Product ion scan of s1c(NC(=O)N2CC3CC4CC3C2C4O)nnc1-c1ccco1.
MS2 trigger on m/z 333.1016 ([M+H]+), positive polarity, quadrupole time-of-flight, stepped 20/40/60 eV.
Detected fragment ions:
77.040=0.07; 91.055=0.07; 93.071=0.26; 95.087=0.03; 105.071=0.09; 122.097=0.13; 140.108=0.09; 166.008=0.04; 166.087=0.33; 194.003=0.35; 315.092=0.03; 333.103=1.00
CCS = 175.3
